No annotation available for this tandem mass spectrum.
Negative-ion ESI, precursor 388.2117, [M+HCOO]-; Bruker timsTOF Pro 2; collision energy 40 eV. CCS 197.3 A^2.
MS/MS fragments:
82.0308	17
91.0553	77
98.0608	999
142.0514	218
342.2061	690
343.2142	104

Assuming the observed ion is [M+HCOO]-, M is 388.2117 - 44.9982 = 343.2135 Da.
Candidates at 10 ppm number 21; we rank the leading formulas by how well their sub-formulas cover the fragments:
C21H29NO3 -3.6 ppm, 100%
C17H25N7O +4.2 ppm, 100%
C16H29N3O5 +8.1 ppm, 100%
Equally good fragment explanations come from C21H29NO3 and C17H25N7O. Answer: C21H29NO3, with -3.6 ppm error and RDBE 8.
Annotated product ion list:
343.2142 C21H29NO3-, loss of CHO2
342.2061 C21H28NO3-, loss of formic acid from the adduct (CH2O2)
142.0514 C6H8NO3-, loss of C16H22O2
98.0608 C5H8NO-, loss of C17H22O4
91.0553 C7H7-, loss of C15H23NO5
Observed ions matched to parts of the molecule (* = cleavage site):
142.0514 *NC(=O)CC1COC(=O)C1
91.0553 *Cc1ccccc1
Answer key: N-(1-cyclohexyl-3-phenylpropan-2-yl)-2-(5-oxooxolan-3-yl)acetamide (C21H29NO3); SMILES O=C(CC1COC(=O)C1)NC(Cc1ccccc1)CC1CCCCC1
